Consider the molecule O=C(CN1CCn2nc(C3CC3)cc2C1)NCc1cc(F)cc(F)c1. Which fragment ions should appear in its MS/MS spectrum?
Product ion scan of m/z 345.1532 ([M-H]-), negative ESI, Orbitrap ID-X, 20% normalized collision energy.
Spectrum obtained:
below 5% | 191.0430 [C10H5F2N2-]
5-30% | 184.0573	225.0839 [C11H11F2N2O-]
above 30% of base peak | 345.1532 [C18H19F2N4O-]
